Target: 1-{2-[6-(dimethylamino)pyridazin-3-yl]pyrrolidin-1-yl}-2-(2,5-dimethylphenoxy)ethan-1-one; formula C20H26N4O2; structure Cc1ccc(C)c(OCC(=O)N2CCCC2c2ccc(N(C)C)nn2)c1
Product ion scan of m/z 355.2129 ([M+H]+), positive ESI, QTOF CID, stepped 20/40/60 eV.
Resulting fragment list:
**dominant (over 30%)** 355.2138 [C20H27N4O2+] 176.1192 [C10H14N3+]
**intermediate (5 to 30%)** 161.0957 133.0779 [C8H9N2+] 233.1407 [C12H17N4O+] 174.1034 [C10H12N3+] 137.0953 [C9H13O+] 131.0614 [C8H7N2+]
**minor (up to 5%)** 160.0877 [C9H10N3+] 106.0659 146.0735 [C8H8N3+] 190.0986 [C10H12N3O+]
CCS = 183.2
